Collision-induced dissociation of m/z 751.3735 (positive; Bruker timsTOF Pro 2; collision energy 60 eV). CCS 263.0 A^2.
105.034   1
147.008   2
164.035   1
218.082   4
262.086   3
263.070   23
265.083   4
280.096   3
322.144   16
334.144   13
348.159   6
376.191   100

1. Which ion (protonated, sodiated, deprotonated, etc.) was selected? [2M+H]+
2. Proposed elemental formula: C24H25NO3
3. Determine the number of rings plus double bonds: 13
4. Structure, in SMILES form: Cc1c(-c2ccccc2)oc2c(C(=O)N(C(C)C)C3CCC3)cccc2c1=O
